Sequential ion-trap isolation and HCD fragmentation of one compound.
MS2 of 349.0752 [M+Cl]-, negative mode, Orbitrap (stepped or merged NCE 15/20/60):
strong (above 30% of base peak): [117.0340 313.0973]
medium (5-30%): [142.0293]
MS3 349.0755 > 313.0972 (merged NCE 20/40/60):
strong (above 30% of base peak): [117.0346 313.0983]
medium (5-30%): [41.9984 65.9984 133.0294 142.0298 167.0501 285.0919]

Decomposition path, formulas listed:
C20H14ClN2O2- -(ClH)-> C20H13N2O2-
formula: C20H14N2O2
smiles: O=C(NN=Cc1cccc2ccccc12)c1cc2ccccc2o1
